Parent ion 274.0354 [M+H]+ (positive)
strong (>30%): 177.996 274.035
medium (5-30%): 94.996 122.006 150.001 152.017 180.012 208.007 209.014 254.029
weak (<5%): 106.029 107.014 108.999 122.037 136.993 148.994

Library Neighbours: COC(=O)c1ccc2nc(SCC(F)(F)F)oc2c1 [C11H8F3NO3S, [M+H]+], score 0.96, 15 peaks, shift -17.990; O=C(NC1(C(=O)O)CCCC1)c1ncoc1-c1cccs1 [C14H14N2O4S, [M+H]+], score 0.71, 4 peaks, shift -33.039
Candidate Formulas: C7H13Cl2N3O4 (-0.7 ppm), C11H9F2NO3S (+3.7 ppm), C12H2F3N5 (+6.9 ppm); 35 CHNOPSFCl formulas within 10 ppm
Formula: C11H9F2NO3S
Fragments: 209.014 C9H7NO3S+, 208.007 C9H6NO3S+, 122.006 C6H4NS+
Smiles: FC(F)CSc1nc2ccc(C(=O)OC)cc2o1
Instrument: Bruker timsTOF Pro 2
Collision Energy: 20/40/60 eV combined
